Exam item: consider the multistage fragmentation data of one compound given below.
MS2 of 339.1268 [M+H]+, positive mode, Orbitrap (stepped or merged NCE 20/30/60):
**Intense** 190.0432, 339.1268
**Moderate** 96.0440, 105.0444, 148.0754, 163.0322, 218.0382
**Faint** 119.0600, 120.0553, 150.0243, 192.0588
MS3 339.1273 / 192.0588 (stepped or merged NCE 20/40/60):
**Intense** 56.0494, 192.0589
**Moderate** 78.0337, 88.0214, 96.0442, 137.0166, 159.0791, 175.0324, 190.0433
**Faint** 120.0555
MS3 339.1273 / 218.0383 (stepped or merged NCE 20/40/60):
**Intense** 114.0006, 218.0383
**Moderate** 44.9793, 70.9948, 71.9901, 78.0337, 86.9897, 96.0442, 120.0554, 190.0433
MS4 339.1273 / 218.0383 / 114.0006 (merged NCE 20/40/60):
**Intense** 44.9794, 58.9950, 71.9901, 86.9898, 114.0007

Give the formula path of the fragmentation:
C18H19N4OS+, minus C9H9NO gives C9H10N3S+
C18H19N4OS+, minus C8H11N gives C10H8N3OS+
Question: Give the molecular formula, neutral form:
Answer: C18H18N4OS
Question: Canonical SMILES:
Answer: c1(Nc2ccccn2)nc(CC(=O)Nc2ccccc2CC)cs1
